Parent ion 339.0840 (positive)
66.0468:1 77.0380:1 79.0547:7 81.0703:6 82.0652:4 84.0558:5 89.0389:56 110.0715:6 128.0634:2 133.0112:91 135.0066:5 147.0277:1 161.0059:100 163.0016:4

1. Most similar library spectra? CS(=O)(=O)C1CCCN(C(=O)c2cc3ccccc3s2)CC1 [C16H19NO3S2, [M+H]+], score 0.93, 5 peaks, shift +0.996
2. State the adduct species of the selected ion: [M+H]+
3. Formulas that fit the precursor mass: C15H18N2O3S2 (+2.5 ppm), C14H20ClFO4S (+3.7 ppm), C9H21Cl2FN4O2S (+6.2 ppm), C10H18F4N2O2S2 (+6.3 ppm); 107 CHNOPSFCl formulas within 10 ppm
4. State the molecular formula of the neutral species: C15H18N2O3S2
5. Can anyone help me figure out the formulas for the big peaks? 161.0059 C9H5OS+; 133.0112 C8H5S+; 110.0715 C7H10O+; 81.0703 C6H9+; 79.0547 C6H7+
6. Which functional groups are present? amide, sulfonamide, benzene ring, piperidine, thiophene
7. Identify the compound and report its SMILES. NS(=O)(=O)CC1CCN(C(=O)c2cc3ccccc3s2)CC1
8. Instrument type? Bruker timsTOF Pro 2
9. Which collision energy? 60 eV
10. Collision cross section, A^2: 178.8
